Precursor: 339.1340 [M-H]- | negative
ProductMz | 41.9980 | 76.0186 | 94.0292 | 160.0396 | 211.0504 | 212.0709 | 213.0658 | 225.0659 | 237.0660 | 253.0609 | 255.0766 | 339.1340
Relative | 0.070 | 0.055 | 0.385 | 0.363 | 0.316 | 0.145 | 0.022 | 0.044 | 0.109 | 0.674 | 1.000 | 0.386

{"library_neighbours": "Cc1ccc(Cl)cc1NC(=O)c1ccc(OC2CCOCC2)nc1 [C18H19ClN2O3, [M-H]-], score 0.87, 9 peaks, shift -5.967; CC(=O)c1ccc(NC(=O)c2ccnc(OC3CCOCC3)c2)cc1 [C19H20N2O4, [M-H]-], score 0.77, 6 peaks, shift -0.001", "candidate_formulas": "C14H20F4N2O3 (+0.8 ppm), C12H17FN8O3 (+1.5 ppm), C19H20N2O4 (-3.0 ppm), C10H22FN6O4P (-3.4 ppm), C15H16N8O2 (+4.9 ppm); 30 CHNOPSFCl formulas within 5 ppm", "formula": "C19H20N2O4", "diagnostic_ions": "41.9980 = cyanate", "smiles": "CC(=O)c1cccc(NC(=O)c2ccc(OC3CCOCC3)nc2)c1", "instrument": "Orbitrap ID-X", "collision_energy": "45% (normalized)"}
